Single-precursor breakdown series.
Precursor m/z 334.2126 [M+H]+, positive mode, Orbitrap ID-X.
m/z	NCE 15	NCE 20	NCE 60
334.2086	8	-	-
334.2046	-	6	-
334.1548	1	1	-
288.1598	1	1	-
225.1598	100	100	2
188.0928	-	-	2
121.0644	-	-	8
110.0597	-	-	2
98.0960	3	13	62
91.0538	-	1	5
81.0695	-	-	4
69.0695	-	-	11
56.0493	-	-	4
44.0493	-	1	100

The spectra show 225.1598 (C12H21N2O2+) as the strongest signal at low energy, with 44.0493 (C2H6N+) taking its place at high energy.
1. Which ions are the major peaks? 225.1598 C12H21N2O2+, 98.0960 C6H12N+, 69.0695 C5H9+, 44.0493 C2H6N+
2. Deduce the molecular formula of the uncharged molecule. C18H27N3O3
3. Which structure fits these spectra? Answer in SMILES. Cc1cc(OCC2CCCN(C(=O)NC3CCOCC3)C2)ccn1
